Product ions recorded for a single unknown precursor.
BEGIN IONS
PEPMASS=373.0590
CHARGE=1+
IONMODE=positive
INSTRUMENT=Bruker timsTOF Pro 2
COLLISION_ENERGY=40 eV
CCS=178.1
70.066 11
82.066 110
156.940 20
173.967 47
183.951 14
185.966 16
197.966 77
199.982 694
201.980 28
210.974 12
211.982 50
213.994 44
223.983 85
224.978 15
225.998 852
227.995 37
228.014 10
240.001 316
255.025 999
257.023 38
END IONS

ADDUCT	[M+H]+
FORMULA	C13H15BrF2N6
SMILES	FC(F)n1ccnc1CN1CCN(c2ncc(Br)cn2)CC1
